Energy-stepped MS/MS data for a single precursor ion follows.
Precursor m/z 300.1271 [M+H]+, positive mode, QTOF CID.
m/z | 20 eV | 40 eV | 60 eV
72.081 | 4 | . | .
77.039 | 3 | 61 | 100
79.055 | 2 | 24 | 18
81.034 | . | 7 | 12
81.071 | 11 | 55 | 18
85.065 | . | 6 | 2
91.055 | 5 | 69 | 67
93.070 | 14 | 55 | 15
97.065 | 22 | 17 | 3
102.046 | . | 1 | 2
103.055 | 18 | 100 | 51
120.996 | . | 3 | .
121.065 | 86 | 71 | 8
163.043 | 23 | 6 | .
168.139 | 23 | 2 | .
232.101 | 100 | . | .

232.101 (C10H18NO3S+) dominates at low energy and 77.039 (C6H5+) at high energy.
Q: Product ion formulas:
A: 232.101 C10H18NO3S+, 163.043 C6H11O3S+, 121.065 C8H9O+, 103.055 C8H7+, 97.065 C6H9O+, 93.070 C7H9+, 91.055 C7H7+, 81.071 C6H9+
Q: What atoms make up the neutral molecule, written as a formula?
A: C14H21NO4S
Q: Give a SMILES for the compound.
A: O=S(=O)(CC1CCCCO1)N1CCCC1c1ccco1
